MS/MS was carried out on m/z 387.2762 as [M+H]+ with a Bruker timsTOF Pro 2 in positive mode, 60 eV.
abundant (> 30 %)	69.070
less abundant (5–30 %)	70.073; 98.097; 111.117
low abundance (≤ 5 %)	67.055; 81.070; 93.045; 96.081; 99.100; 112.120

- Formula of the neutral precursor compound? C22H34N4O2
- Present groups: amide, pyrimidine
- So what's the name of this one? N-[1-(2-cyclopentyl-2-methylpropanoyl)azepan-4-yl]-N-[(pyrimidin-5-yl)methyl]acetamide
- What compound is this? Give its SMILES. CC(=O)N(Cc1cncnc1)C1CCCN(C(=O)C(C)(C)C2CCCC2)CC1
